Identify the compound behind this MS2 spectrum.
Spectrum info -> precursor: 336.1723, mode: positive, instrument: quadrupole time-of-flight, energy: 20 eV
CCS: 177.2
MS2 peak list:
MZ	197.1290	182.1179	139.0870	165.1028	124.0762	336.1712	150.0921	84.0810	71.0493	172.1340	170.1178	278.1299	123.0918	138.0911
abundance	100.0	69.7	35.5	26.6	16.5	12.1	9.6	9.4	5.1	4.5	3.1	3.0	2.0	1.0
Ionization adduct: [M+H]+
Proposed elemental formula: C17H22FN3O3
Substructure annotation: alcohol; methoxy; tertiary amine; benzene ring; piperidine; aryl fluoride
Top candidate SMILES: COCC(O)CN1CCCCC1c1nnc(-c2ccccc2F)o1
Structure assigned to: (2S)-1-{2-[5-(2-fluorophenyl)-1,3,4-oxadiazol-2-yl]piperidin-1-yl}-3-methoxypropan-2-ol
